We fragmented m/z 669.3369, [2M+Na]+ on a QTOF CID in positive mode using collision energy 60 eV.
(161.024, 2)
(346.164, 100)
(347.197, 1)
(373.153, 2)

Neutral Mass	323.1733
Formula	C17H25NO5
Smiles	Cc1oc(CN(C)C(=O)COC2CCCC(C)C2)cc1C(=O)O
